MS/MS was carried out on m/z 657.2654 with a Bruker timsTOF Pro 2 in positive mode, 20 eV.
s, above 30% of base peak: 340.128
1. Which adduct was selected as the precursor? [2M+Na]+
2. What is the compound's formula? C16H19N3O4
3. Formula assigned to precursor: C32H38N6NaO8+
4. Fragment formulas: 340.128 C16H19N3NaO4+
5. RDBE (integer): 9
